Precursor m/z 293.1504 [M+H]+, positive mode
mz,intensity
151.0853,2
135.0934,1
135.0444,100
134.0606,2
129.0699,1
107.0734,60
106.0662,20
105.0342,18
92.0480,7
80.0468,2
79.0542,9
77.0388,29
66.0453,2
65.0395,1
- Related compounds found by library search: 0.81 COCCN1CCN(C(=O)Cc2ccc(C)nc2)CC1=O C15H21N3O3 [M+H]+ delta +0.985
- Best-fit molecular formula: C15H20N2O4
- Any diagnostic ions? 135.0444 = methylenedioxybenzyl or methoxybenzoyl; 77.0388 = phenyl
- Notes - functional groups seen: amide; benzene ring
- Write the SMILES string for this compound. CCN(C)C(=O)C(C)NC(=O)Cc1ccc2c(c1)OCO2
- Which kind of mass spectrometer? Bruker timsTOF Pro 2
- Energy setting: 60 eV
- Collision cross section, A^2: 169.1
